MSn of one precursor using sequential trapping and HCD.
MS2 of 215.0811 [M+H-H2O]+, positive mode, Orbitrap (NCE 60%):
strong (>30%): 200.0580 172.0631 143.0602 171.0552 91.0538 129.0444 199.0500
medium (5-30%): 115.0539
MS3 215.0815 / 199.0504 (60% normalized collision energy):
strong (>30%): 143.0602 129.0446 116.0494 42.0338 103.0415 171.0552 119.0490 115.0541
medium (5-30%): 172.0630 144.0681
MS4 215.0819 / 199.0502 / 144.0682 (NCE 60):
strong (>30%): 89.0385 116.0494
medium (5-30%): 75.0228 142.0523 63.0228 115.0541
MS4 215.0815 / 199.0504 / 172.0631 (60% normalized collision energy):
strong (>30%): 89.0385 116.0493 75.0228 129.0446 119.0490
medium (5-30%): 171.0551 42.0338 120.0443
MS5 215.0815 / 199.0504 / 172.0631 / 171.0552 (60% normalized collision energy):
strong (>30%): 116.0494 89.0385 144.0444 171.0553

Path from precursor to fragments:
C12H11N2O2+, minus CH4 gives C11H7N2O2+
FORMULA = C12H12N2O3
SMILES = COc1ccccc1-c1nn(C)cc1C(=O)O
